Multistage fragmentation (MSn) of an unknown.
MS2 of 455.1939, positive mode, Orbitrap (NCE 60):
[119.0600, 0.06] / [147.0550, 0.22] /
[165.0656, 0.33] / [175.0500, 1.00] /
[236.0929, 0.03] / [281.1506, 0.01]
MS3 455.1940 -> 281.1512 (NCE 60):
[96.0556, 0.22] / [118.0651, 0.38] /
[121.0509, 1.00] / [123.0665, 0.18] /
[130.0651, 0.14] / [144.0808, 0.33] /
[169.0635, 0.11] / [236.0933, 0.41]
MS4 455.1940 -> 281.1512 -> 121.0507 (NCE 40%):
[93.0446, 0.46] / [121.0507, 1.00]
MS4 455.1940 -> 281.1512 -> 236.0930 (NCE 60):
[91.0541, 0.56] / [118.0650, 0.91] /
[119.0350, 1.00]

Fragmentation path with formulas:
C24H23N8O2+ -(C9H6N2O2)-> C15H17N6+ -(C10H12N2)-> C5H5N4+
C24H23N8O2+ -(C9H6N2O2)-> C15H17N6+ -(C2H7N)-> C13H10N5+
Question: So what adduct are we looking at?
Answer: [M+H]+
Question: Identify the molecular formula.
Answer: C24H22N8O2
Question: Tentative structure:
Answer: Cn1c(=O)[nH]c2ccc(C(=O)NCCC3CN(c4ncnc5[nH]ncc45)c4ccccc43)cc21
